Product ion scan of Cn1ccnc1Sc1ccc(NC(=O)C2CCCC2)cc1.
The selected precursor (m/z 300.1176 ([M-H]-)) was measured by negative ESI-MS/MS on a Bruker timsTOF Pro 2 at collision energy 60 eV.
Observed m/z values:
113.017 (7) C4H5N2S-; 122.007 (29) C6H4NS-; 123.015 (20) C6H5NS-; 150.002 (100) C7H4NOS-
CCS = 178.9
